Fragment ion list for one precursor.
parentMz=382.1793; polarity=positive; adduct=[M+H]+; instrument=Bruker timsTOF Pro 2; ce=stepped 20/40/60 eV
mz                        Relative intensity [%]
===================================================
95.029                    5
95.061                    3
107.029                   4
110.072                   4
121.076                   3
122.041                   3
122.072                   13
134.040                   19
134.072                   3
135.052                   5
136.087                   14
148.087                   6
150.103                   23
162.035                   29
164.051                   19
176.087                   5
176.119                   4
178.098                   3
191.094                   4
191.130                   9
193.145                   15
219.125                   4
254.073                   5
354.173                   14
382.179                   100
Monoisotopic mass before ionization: 381.1713
Report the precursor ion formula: C19H21FN7O+
Which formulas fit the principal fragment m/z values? 150.103 C8H12N3+; 148.087 C8H10N3+; 136.087 C7H10N3+; 122.072 C6H8N3+; 95.029 C6H4F+
Any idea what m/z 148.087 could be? C8H10N3+
Which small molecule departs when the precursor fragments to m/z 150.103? C11H9FN4O
What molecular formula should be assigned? C19H20FN7O
Unsaturation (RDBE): 13
Q: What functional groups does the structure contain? amide; benzene ring; aryl fluoride
Propose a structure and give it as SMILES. Cc1ccc(N2CCCN(C(=O)c3cn(-c4ccc(F)cc4)nn3)CC2)nn1
Proper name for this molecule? 1-[1-(4-fluorophenyl)-1H-1,2,3-triazole-4-carbonyl]-4-(6-methylpyridazin-3-yl)-1,4-diazepane
